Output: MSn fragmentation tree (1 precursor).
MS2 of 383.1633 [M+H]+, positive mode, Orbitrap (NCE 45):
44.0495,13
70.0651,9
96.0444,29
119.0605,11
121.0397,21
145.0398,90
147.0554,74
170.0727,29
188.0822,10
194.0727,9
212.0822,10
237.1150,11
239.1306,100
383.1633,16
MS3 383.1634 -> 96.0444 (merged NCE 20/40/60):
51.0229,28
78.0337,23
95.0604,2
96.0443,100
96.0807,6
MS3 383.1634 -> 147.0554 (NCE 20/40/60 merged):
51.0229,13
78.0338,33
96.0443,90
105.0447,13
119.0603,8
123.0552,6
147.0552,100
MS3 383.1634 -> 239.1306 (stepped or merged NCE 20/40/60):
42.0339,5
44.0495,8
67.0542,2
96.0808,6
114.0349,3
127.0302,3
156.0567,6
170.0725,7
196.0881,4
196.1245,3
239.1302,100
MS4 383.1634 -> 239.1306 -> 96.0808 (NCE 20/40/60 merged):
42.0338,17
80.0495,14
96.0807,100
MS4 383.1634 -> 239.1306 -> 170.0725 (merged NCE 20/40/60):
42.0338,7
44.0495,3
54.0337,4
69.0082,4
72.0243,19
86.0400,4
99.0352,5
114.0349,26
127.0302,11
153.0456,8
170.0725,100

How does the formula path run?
C19H20FN6O2+ -(C11H13FN4O)-> C8H7N2O+
C19H20FN6O2+ -(C8H4N2O)-> C11H16FN4O+ -(C5H6FN3O)-> C6H10N+
C19H20FN6O2+ -(C8H4N2O)-> C11H16FN4O+ -(C4H7N)-> C7H9FN3O+
Which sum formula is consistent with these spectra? C19H19FN6O2. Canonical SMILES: Cc1nc(N2CC3CN(c4cc(=O)n5ccccc5n4)CC3C2)[nH]c(=O)c1F.
